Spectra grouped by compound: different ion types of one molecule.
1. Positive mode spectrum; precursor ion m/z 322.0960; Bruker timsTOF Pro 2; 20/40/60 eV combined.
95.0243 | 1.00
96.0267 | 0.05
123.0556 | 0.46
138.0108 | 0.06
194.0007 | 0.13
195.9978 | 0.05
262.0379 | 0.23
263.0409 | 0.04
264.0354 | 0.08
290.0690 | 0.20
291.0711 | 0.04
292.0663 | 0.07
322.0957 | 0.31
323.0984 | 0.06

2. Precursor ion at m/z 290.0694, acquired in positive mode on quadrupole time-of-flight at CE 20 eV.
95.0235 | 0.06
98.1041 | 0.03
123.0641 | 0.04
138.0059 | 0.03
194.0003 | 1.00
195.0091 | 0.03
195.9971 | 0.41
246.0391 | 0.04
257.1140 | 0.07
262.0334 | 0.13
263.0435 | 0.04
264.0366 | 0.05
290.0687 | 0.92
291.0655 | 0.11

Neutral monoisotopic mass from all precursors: 321.0887 from 322.0960 as [M+H]+; 321.0883 from 290.0694 as [M+H-CH3OH]+.
Elemental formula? C15H16ClN3O3. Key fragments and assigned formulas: from the [M+H-CH3OH]+ precursor, 263.0435 C12H10ClN3O2+; 195.0091 C9H6ClNO2+; 194.0003 C9H5ClNO2+; 95.0235 C4H3N2O+. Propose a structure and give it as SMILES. CCn1nccc1C(=O)Nc1c(C)cc(Cl)cc1C(=O)OC.
